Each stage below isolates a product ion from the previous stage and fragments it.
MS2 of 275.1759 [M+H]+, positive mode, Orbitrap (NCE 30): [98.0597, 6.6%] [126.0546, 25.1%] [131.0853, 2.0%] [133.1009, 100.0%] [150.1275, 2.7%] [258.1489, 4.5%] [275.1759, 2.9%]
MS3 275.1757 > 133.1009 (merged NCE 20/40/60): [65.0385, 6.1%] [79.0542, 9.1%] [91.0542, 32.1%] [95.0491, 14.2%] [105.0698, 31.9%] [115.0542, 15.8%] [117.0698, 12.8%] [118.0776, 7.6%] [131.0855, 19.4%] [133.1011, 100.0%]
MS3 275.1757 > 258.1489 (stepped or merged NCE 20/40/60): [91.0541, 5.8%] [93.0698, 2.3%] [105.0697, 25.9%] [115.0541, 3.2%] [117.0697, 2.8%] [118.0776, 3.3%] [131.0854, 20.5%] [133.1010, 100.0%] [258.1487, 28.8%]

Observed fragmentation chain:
C16H23N2O2+ -(C6H10N2O2)-> C10H13+
C16H23N2O2+ -(H3N)-> C16H20NO2+
Formula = C16H22N2O2
Smiles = Cc1cccc(C)c1CCNC(=O)C1CCNC(=O)C1
